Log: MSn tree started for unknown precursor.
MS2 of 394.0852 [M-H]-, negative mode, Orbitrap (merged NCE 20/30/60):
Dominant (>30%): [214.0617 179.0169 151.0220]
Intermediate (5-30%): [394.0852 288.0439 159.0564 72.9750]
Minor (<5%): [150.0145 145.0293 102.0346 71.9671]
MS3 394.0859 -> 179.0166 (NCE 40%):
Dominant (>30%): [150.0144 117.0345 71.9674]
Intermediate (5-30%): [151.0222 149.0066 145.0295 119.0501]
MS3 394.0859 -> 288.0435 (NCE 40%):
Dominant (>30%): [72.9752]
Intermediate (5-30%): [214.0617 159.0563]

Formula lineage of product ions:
C20H16N3O4S- -(C11H9N3O2)-> C9H7O2S-
{"formula": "C20H17N3O4S", "name": "Balaglitazone", "smiles": "Cn1c(COc2ccc(CC3SC(=O)NC3=O)cc2)nc2ccccc2c1=O"}
